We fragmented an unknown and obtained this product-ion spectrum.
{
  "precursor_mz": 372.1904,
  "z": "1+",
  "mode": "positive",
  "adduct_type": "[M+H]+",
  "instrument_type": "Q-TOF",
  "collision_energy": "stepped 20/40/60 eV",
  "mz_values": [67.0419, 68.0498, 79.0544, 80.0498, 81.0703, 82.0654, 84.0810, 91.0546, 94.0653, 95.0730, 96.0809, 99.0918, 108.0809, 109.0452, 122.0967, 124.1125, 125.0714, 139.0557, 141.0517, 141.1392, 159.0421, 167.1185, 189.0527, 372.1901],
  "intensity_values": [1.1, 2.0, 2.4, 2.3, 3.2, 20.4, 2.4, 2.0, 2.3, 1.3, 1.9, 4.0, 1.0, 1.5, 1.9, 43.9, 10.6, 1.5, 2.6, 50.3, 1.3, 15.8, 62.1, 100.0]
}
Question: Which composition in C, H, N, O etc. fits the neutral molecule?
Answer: C18H24F3N3O2
Question: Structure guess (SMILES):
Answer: O=C(NCc1ccc(OC)cc1C(F)(F)F)NC1CC(C)N(C2CC2)C1
